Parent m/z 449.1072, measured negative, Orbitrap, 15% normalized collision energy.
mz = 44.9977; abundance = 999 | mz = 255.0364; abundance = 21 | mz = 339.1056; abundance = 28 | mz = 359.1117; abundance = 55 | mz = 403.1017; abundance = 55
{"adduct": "[M+HCOO]-", "candidate_formulas": "C22H14F2N4O2 (+1.3 ppm), C19H15F3N4O3 (-1.6 ppm), C16H24F4O3S2 (-3.2 ppm); 101 CHNOPSFCl formulas within 5 ppm", "formula": "C19H15F3N4O3", "fragments": "403.1017 C19H14F3N4O3-, 359.1117 C18H14F3N4O-, 44.9977 CHO2-", "class": "Naphthyridines", "name": "Tosufloxacin", "smiles": "c1c(F)c(N2CCC(N)C2)nc2c1c(=O)c(C(=O)O)cn2-c1ccc(F)cc1F"}
